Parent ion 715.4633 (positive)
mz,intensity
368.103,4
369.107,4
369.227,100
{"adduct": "[2M+Na]+", "formula": "C19H30N4O2", "fragments": "369.227 C19H30N4NaO2+", "instrument": "Bruker timsTOF Pro 2", "collision_energy": "40 eV", "ccs": "262.2"}
